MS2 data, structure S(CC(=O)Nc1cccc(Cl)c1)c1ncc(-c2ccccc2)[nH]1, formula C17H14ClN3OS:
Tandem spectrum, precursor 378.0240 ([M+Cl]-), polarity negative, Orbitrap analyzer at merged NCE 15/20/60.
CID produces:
W (<5%) | 57.9751, 175.0328
M (5-30%) | 126.0110, 143.0608, 174.0251
S (>30%) | 187.0328, 215.0281, 342.0467
